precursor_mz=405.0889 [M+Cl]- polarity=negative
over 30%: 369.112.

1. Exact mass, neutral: 370.1197
2. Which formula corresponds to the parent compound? C19H19ClN4O2
3. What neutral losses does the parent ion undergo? ClH (hydrogen chloride) to 369.112
4. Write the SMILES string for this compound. CCCOc1ccc(NC(=O)c2cncc(-c3cnn(C)c3)c2)cc1Cl
5. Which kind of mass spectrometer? Orbitrap ID-X
6. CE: NCE 15
